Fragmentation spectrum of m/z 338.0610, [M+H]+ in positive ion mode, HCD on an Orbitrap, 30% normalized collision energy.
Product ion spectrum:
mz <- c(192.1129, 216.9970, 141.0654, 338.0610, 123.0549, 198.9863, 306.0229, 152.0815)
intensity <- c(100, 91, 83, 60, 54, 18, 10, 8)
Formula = C13H16BrN5O
Smiles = Cc1cc(C(=O)N2CC(Cn3cc(Br)cn3)C2)nn1C
